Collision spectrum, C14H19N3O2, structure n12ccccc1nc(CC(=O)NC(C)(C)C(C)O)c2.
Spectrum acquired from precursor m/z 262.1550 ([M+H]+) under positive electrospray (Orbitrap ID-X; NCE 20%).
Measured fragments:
(244.1446, 100) "C14H18N3O+", (177.0660, 39), (158.0713, 34) "C9H8N3+", (262.1552, 33) "C14H20N3O2+", (176.0821, 16) "C9H10N3O+", (131.0607, 6) "C8H7N2+",
(159.0554, 4) "C9H7N2O+", (86.0964, 3) "C5H12N+"
